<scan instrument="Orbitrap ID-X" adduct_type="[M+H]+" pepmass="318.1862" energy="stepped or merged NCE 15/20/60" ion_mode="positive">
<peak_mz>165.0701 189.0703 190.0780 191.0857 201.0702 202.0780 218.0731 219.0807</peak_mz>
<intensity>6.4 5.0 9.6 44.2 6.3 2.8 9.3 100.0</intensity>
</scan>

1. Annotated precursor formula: C22H24NO+
2. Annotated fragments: 219.0807 C16H11O+, 218.0731 C16H10O+, 201.0702 C16H9+, 191.0857 C15H11+, 190.0780 C15H10+, 189.0703 C15H9+, 165.0701 C13H9+
3. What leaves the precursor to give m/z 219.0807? C6H13N
4. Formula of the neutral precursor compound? C22H23NO
5. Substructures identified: ketone, secondary amine, benzene ring
6. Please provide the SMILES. C1(=O)C(=Cc2ccccc2)C(NC2CCCCC2)c2ccccc21
7. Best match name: (E/Z)-BCI
